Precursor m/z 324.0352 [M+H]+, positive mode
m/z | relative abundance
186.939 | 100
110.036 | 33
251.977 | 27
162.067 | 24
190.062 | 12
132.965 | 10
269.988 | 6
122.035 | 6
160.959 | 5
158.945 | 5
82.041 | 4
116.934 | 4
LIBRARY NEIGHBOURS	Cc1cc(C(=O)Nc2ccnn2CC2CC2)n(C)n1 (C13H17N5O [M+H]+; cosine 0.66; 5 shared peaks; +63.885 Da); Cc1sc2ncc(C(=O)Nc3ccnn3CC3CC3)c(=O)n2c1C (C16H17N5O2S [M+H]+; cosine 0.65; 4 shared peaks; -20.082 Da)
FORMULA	C13H14BrN3O2
PRECURSOR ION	C13H15BrN3O2+
FRAGMENTS	251.977 C9H7BrN3O+, 190.062 C9H8N3O2+, 186.939 C6H4BrO2+, 162.067 C8H8N3O+, 110.036 C4H4N3O+
SMILES	c1cc(NC(=O)c2cc(Br)oc2C)n(C2CCC2)n1
INSTRUMENT	Bruker timsTOF Pro 2
COLLISION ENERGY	40 eV
CCS	168.8
